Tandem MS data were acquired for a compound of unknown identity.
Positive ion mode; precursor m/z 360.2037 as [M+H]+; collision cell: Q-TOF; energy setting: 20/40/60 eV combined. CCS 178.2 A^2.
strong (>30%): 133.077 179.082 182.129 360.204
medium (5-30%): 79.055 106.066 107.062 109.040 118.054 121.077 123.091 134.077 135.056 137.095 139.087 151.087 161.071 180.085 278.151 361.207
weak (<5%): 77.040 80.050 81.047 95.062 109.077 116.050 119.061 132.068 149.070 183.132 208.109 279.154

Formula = C18H25N5O3
Smiles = Cn1cc(C2(C)CN(C(=O)c3c[nH]nc3C3CCOCC3)CCO2)cn1
